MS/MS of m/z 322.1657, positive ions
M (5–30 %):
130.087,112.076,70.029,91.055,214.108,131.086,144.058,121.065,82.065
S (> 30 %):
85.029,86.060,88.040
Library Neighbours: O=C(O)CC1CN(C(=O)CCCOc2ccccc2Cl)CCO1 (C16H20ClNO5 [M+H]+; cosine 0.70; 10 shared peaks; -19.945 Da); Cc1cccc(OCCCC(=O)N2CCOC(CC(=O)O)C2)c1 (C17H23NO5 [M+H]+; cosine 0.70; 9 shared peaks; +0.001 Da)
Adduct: [M+H]+
Formula: C17H23NO5
Fragments: 88.040 C3H6NO2+; 86.060 C4H8NO+; 85.029 C4H5O2+
Smiles: Cc1ccccc1OCCCC(=O)N1CCOC(CC(=O)O)C1
Instrument: Bruker timsTOF Pro 2
Collision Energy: 60 eV
Ccs: 178.9
